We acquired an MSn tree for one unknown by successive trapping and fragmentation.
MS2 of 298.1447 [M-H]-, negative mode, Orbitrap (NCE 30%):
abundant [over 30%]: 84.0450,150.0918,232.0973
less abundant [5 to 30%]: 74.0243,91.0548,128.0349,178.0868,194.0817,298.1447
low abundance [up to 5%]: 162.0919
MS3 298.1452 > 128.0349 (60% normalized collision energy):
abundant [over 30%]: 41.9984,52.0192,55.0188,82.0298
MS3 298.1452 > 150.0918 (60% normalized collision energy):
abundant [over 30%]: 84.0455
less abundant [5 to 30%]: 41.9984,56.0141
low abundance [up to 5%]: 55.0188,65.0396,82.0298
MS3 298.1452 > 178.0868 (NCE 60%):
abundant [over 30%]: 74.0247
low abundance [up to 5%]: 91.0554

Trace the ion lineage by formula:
C18H20NO3- -(C13H14)-> C5H6NO3-
C18H20NO3- -(C9H8O2)-> C9H12NO-
C18H20NO3- -(C8H8O)-> C10H12NO2-
Q: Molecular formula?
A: C18H21NO3
Q: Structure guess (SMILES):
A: O=C(O)CN(CCc1ccccc1)C(=O)C1CC2C=CC1C2
